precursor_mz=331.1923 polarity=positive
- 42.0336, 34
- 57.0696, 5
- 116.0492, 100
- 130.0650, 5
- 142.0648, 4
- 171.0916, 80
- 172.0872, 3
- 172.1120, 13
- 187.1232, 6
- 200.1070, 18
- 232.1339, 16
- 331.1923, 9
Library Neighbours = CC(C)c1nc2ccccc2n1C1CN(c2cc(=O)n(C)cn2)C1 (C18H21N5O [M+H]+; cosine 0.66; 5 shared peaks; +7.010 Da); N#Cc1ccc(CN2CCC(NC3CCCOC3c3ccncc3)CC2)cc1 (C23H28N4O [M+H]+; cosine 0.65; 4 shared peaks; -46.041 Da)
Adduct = [M+H]+
Formula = C21H22N4
Smiles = CC(C)c1nc2ccccc2n1C1CN(Cc2cccc(C#N)c2)C1
Instrument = Orbitrap ID-X
Collision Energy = NCE 30
